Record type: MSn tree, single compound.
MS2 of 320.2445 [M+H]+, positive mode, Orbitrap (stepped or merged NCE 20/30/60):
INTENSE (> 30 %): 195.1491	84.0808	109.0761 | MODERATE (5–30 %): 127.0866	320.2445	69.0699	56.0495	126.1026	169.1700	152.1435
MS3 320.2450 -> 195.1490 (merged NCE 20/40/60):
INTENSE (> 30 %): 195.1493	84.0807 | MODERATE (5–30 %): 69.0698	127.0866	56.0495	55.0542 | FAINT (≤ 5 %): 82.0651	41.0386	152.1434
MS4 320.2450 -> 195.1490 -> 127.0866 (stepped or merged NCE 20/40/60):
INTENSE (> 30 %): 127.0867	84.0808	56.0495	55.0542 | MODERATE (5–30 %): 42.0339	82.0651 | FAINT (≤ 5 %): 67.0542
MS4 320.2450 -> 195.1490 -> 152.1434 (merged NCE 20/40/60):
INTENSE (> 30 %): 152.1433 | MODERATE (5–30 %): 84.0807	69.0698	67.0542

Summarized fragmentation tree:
C17H30N5O+ -(C6H11N3)-> C11H19N2O+ -(C5H8)-> C6H11N2O+
C17H30N5O+ -(C6H11N3)-> C11H19N2O+ -(CHNO)-> C10H18N+
1. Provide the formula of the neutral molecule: C17H29N5O
2. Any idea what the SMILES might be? CCc1cc(CNC(=O)NC2CCN(C3CCCC3)CC2)[nH]n1
